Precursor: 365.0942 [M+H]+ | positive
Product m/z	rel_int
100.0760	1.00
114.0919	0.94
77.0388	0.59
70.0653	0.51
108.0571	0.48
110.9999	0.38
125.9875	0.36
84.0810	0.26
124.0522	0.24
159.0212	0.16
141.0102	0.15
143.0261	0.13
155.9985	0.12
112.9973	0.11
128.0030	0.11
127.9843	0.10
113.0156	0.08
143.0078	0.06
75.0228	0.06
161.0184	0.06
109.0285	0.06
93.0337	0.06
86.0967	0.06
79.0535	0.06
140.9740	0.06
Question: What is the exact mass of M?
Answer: 364.0860
Question: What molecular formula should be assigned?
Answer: C14H21ClN2O5S
Question: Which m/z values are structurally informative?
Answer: 100.0760 = methylene-morpholinium; 77.0388 = phenyl
Question: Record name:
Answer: 4-chloro-2,5-dimethoxy-N-[2-(morpholin-4-yl)ethyl]benzene-1-sulfonamide
Question: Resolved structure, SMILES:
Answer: COc1cc(S(=O)(=O)NCCN2CCOCC2)c(OC)cc1Cl
Question: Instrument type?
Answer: Bruker timsTOF Pro 2
Question: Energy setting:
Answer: 60 eV
Question: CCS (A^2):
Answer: 182.1
